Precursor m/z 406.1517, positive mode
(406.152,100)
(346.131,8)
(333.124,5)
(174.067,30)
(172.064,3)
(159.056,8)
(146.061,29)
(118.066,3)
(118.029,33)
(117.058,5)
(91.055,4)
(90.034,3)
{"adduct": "[M+H]+", "formula": "C21H19N5O4", "fragments": "346.131 C19H16N5O2+; 174.067 C9H8N3O+; 146.061 C9H8NO+", "smiles": "CCn1nnc2cc(C(=O)Nc3ccc(OCC(=O)OC)c4ncccc34)ccc21", "instrument": "Bruker timsTOF Pro 2", "collision_energy": "20/40/60 eV combined", "ccs": "204.7"}
